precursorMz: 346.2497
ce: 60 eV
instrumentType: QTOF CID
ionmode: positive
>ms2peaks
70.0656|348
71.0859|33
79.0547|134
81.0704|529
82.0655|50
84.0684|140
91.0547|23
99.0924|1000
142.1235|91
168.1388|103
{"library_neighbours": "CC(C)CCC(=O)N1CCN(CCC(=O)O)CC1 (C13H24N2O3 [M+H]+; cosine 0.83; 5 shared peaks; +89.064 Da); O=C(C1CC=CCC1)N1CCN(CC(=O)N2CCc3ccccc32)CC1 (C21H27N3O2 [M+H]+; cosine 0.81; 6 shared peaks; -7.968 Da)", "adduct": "[M+H]+", "neutral_mass": "345.2416", "candidate_formulas": "C20H31N3O2 (+2.3 ppm), C10H29F2N9O2 (+3.5 ppm), C13H28FN9O (+6.8 ppm); 14 CHNOPSFCl formulas within 10 ppm", "formula": "C20H31N3O2", "fragments": "99.0924 C5H11N2+, 81.0704 C6H9+, 70.0656 C4H8N+", "rdbe": "7", "smiles": "C(CC(C)C)C(=O)N1CCN(CCC(=O)Nc2ccccc2C)CC1"}
